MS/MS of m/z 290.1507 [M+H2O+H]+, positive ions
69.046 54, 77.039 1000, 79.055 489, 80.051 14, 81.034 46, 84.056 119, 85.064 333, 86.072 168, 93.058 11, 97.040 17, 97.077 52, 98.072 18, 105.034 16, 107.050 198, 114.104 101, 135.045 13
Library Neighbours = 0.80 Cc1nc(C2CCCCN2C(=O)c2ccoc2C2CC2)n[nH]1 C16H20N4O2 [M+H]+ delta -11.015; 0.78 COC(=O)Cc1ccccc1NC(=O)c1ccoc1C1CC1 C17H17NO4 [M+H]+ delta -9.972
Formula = C15H17N3O2
Fragments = 79.055 C6H7+; 77.039 C6H5+; 69.046 C3H5N2+
Smiles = COC1Cc2ccccc2N(C(=O)c2ccnn2C)C1
Instrument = Bruker timsTOF Pro 2
Collision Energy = 60 eV
Ccs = 169.6
